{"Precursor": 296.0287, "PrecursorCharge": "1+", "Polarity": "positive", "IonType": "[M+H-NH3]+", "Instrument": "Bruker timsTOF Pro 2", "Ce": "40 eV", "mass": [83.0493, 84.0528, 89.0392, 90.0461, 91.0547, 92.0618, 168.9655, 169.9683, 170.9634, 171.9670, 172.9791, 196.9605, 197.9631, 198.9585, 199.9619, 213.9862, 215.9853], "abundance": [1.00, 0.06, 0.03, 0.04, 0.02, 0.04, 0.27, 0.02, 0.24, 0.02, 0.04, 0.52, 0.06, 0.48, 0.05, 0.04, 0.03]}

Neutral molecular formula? C13H17BrN2O2
Which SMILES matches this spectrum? Cc1cc(Br)cc(C(=O)NC(C)(C)CC(N)=O)c1
